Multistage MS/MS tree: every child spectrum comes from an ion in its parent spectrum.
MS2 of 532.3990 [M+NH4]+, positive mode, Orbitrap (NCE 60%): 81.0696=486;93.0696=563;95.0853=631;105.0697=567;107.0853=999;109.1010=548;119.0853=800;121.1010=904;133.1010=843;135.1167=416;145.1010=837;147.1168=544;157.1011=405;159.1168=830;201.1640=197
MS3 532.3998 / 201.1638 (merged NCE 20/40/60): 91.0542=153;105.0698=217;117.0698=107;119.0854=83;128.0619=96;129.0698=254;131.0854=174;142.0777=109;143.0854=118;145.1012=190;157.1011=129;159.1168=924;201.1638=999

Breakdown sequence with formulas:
C32H54NO5+, minus C17H33NO5 gives C15H21+
1. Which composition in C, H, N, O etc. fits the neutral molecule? C32H50O5
2. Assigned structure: CC(=O)OC(CC(C)C1=C2CC(O)C3C4(C)CCC(=O)C(C)(C)C4CCC3(C)C2(C)CC1)C1OC1(C)C
3. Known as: Alisol B 23-acetate
4. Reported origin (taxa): Alisma plantago-aquatica, Alisma lanceolatum
